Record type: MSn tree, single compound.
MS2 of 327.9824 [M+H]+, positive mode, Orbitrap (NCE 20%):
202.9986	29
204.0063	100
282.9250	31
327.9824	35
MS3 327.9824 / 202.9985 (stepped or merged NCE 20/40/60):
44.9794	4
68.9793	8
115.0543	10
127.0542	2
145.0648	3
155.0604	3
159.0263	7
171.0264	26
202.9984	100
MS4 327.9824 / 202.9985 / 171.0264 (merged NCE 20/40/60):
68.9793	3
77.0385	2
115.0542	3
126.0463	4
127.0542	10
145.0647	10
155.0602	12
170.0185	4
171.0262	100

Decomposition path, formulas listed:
C13H15BrNS2+, minus C2H8BrN gives C11H7S2+, minus S gives C11H7S+
Predicted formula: C13H14BrNS2. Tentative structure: CN(C)Cc1ccccc1Sc1ccc(Br)s1.
